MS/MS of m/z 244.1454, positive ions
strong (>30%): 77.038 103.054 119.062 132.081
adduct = [M+H-H2O]+
candidate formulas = C13H24ClNO2 (-3.3 ppm), C14H19N3O2 (+3.7 ppm), C9H19F4N3O (+8.7 ppm); 9 CHNOPSFCl formulas within 10 ppm
formula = C14H19N3O2
fragments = 132.081 C9H10N+, 119.062 C7H7N2+, 103.054 C8H7+
rdbe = 7
smiles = CCCNc1ccccc1NC(=O)C1CCC(=O)N1
name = 5-oxo-N-[2-(propylamino)phenyl]pyrrolidine-2-carboxamide
instrument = Bruker timsTOF Pro 2
collision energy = 40 eV
ccs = 156.1
